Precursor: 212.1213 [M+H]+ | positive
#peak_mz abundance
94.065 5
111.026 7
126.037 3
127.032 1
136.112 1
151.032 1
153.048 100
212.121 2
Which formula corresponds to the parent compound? C10H17N3S. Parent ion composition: C10H18N3S+. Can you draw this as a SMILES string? CCCNC1CCc2nc(N)sc2C1. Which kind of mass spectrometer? Orbitrap ID-X. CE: NCE 30%.
